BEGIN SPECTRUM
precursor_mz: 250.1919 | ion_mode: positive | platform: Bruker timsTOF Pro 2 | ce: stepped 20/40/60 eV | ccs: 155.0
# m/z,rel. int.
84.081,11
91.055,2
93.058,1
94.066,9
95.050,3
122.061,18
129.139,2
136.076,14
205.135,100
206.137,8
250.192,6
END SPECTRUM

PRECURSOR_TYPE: [M+H]+
Precursor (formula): C14H24N3O+
Fragment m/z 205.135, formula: C12H17N2O+
Formula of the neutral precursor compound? C14H23N3O
Any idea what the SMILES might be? Cc1ccc(O)c(CN2CCCC(N(C)C)C2)n1
